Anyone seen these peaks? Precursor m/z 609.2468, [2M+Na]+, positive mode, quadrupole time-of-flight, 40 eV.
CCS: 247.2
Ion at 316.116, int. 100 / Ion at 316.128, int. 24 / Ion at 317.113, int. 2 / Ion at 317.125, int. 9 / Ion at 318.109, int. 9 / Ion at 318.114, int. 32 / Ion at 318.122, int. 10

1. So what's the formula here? C15H20ClN3O
